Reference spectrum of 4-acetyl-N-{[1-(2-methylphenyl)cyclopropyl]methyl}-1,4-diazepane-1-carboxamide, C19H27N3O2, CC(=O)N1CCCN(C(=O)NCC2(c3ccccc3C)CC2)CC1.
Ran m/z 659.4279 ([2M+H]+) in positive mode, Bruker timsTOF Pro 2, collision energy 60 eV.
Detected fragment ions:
> 30 % | 127.0872,143.1162
5–30 % | 84.0809,100.0766,101.1091,117.0714,128.0834,145.0979,169.0996,188.1069
